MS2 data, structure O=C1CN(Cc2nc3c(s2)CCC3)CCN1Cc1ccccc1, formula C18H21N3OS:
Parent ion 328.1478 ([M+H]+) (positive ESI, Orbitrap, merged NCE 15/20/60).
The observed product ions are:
abundant: [138.037 [C7H8NS+]]
less abundant: [91.054 [C7H7+]	97.010	191.118 [C11H15N2O+]	328.148 [C18H22N3OS+]]
low abundance: [111.026]
